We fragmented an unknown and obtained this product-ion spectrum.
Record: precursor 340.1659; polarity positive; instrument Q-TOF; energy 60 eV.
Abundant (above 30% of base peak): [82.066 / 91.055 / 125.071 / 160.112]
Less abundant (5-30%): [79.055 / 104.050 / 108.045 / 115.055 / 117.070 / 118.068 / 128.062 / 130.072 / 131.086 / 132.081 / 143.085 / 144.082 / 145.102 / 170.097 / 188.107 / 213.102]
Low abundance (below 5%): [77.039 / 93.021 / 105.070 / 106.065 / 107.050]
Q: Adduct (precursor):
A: [M+H]+
Q: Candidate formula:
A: C19H21N3O3
Q: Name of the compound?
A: N-(4-methoxypyridin-2-yl)-2-(2-oxopiperidin-1-yl)-2-phenylacetamide
Q: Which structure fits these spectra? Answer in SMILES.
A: C(C(=O)Nc1cc(OC)ccn1)(c1ccccc1)N1CCCCC1=O
